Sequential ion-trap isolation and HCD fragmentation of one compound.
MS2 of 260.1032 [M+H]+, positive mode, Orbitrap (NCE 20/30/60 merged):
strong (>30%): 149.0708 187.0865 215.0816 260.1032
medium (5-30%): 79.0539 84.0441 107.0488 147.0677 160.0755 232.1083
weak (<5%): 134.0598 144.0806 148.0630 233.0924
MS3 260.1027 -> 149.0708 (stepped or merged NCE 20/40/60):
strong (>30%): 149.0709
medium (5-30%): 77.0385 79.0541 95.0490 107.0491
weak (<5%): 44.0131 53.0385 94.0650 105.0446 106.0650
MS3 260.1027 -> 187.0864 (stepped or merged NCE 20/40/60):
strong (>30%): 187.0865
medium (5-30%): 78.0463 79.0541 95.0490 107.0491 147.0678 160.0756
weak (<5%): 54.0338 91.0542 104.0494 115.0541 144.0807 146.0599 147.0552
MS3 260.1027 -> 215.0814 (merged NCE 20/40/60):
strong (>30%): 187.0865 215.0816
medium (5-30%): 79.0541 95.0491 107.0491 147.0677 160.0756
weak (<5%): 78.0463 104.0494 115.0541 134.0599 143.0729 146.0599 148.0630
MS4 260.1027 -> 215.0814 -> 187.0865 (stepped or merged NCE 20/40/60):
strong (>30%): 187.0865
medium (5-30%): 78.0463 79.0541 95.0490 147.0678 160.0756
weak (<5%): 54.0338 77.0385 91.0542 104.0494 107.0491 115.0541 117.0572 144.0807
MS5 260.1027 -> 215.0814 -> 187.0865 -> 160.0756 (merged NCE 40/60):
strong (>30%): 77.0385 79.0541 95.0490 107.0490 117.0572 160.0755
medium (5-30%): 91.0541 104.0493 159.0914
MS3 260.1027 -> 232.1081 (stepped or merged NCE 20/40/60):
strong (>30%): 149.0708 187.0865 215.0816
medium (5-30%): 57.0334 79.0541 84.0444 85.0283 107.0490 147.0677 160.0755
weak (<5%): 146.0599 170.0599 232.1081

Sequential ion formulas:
C13H14N3O3+ -(C5H5NO2)-> C8H9N2O+
C13H14N3O3+ -(C2H3NO2)-> C11H11N2O+
C13H14N3O3+ -(CH3NO)-> C12H11N2O2+ -(CO)-> C11H11N2O+ -(CHN)-> C10H10NO+
C13H14N3O3+ -(CO)-> C12H14N3O2+
1. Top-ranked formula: C13H13N3O3
2. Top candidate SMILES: Cc1ccc2oc(NC3CCC(=O)NC3=O)nc2c1
